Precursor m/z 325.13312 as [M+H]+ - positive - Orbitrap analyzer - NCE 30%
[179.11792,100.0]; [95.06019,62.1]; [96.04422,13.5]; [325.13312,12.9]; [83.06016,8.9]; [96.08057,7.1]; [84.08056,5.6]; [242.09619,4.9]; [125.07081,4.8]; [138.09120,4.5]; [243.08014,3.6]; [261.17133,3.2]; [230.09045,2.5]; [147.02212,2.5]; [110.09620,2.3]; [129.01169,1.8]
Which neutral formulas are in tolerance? C14H20N4O3S (+0.7 ppm), C11H21FN4O4S (-2.8 ppm), C9H21ClN8OS (+3.4 ppm), C12H25N2O4PS (-4.4 ppm), C9H20F4N4O2S (+4.7 ppm); 24 CHNOPSFCl formulas within 5 ppm. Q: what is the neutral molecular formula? C14H20N4O3S. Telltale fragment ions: 84.08056 = tetrahydropyridinium (piperidine type). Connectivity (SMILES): n1(C)ccnc1S(=O)(=O)C1CCN(Cc2cc(C)no2)CC1.
